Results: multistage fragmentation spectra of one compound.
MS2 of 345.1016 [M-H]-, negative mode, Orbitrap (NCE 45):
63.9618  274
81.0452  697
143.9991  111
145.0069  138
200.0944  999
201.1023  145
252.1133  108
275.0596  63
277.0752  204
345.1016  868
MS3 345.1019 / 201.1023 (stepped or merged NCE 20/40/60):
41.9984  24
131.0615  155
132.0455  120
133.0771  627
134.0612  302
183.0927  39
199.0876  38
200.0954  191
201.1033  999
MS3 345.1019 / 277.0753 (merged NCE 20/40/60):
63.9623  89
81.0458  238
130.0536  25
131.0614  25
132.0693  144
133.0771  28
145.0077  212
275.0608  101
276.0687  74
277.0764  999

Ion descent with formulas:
C16H17N4O3S-, minus C4H4O gives C12H13N4O2S-
Formula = C16H18N4O3S
Smiles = Cn1cc(S(=O)(=O)Nc2ccc3c(c2)N(C(=O)C2CC2)CC3)cn1
